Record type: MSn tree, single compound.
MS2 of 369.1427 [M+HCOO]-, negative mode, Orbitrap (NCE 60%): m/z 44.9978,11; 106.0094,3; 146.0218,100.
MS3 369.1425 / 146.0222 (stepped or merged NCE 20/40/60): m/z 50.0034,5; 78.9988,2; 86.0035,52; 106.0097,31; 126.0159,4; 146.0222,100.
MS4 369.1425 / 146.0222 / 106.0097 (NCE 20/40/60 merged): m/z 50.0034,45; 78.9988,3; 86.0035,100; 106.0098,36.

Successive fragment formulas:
C18H20F3N2O3-, minus C12H17NO3 gives C6H3F3N-, minus F2H2 gives C6HFN-
1. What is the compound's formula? C17H19F3N2O
2. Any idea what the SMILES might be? O=C(Nc1ccc(F)c(F)c1F)NC12CC3CC(CC(C3)C1)C2
